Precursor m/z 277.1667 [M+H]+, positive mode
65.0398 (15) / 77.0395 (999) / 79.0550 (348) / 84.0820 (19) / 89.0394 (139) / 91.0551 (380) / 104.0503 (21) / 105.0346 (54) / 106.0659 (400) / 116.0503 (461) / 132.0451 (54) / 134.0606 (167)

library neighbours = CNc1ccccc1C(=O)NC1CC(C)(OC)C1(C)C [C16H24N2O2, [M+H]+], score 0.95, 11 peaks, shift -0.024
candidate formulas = C14H20N4O2 (+2.9 ppm), C14H28OS2 (+4.6 ppm), C9H21ClN8 (+6.0 ppm), C9H20F4N4O (+7.6 ppm); 9 CHNOPSFCl formulas within 10 ppm
formula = C14H20N4O2
fragments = 116.0503 C8H6N+; 106.0659 C7H8N+; 91.0551 C7H7+; 79.0550 C6H7+; 77.0395 C6H5+
smiles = c1ccc(C(=O)N2CCC(NC(N)=O)CC2)c(NC)c1
instrument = Bruker timsTOF Pro 2
collision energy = 60 eV
ccs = 159.5
